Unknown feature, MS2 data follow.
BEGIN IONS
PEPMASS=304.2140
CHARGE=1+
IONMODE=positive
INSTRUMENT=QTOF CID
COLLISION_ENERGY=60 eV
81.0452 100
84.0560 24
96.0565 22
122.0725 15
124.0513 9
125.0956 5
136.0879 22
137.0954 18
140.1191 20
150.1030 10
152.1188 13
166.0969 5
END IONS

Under [M+H]+, neutral M equals 304.2140 - 1.0073 = 303.2067 Da.
10 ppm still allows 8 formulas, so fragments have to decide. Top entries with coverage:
C13H26FN5O2 -1.1 ppm, 83%
C16H25N5O +2.7 ppm, 98%
C14H30N3O2P -2.8 ppm, 77%
C13H29N5OS -8.4 ppm, 77%
Of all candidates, C16H25N5O explains the product ions best (+2.7 ppm, RDBE 7).
Interpretation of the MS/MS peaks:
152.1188 C8H14N3+, loss of C8H12N2O
150.1030 C8H12N3+, loss of C8H14N2O
140.1191 C7H14N3+, loss of C9H12N2O
136.0879 C7H10N3+, loss of C9H16N2O
124.0513 C5H6N3O+, loss of C11H20N2
96.0565 C4H6N3+, loss of C12H20N2O
81.0452 C4H5N2+, loss of C12H21N3O
Likely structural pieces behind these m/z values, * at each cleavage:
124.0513 *NC(=O)Cn1cccn1
81.0452 *Cn1cccn1
The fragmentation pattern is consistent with CC(C)(C)c1cc(NC(=O)Cn2cccn2)n(C(C)(C)C)n1, formula C16H25N5O.
